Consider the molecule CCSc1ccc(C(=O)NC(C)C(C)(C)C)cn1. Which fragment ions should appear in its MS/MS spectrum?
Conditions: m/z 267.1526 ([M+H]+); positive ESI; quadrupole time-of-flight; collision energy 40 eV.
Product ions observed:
78.035 80 C5H4N+
100.113 33 C6H14N+
110.007 26 C5H4NS+
111.014 20 C5H5NS+
112.023 48 C5H6NS+
121.041 156 C6H5N2O+
138.002 108 C6H4NOS+
139.046 94 C7H9NS+
140.017 72 C6H6NOS+
155.028 999 C6H7N2OS+
168.048 41 C8H10NOS+
183.059 180 C8H11N2OS+
239.122 107 C12H19N2OS+
267.153 59 C14H23N2OS+
CCS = 172.6
